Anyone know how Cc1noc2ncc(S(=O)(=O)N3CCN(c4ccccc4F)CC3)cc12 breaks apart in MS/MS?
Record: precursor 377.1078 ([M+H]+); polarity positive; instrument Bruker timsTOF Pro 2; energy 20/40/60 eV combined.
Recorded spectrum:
138.072: 1.00 C8H9FN+; 377.108: 0.31 C17H18FN4O3S+; 180.107: 0.19; 177.083: 0.03 C10H10FN2+
CCS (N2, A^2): 187.1
